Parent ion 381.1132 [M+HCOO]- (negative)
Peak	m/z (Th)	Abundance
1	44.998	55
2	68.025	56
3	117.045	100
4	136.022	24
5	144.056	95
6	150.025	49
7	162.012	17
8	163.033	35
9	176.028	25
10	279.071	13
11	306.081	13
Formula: C17H16N6S
Groups: benzene ring, thiophene, pyrimidine
Smiles: CCc1cc2c(NCc3ccc(-n4cncn4)cc3)ncnc2s1
Instrument: Orbitrap ID-X
Collision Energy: NCE 60
